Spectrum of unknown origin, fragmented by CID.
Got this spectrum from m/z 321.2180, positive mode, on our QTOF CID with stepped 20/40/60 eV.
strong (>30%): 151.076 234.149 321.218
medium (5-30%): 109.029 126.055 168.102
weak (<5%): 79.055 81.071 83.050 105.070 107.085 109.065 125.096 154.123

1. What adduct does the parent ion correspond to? [M+H]+
2. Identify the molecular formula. C18H28N2O3
3. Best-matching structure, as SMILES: Cc1oc(C(C)C)cc1C(=O)NC1CCCC1N1CCC(O)C1
